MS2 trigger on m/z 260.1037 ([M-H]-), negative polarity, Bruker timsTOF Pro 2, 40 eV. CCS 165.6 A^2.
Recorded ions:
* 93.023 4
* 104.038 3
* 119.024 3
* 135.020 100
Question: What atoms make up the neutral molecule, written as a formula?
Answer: C13H15N3O3
Question: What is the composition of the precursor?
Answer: C13H14N3O3-
Question: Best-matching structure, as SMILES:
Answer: CCC(C)c1cc(C(=O)Nc2ncccc2O)on1
